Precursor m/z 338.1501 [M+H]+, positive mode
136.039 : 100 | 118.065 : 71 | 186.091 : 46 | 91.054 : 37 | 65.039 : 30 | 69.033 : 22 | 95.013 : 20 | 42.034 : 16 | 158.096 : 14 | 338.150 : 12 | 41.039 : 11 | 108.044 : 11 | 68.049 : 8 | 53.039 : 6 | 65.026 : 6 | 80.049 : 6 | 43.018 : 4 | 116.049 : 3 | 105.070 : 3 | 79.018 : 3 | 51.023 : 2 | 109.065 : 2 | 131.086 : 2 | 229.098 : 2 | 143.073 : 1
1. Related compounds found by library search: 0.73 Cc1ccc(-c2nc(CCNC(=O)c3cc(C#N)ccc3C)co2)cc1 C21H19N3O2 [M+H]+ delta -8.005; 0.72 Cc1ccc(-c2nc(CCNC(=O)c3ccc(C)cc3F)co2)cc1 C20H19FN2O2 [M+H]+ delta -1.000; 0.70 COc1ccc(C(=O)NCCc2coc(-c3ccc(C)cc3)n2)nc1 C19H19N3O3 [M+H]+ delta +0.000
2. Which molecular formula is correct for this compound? C19H19N3O3
3. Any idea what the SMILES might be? Cc1ccc(-c2nc(CCNC(=O)c3ccc(=O)n(C)c3)co2)cc1
4. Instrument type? Orbitrap ID-X, MSn scans merged into one pseudo-MS2
5. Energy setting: stepped or merged NCE 20/30/40/60
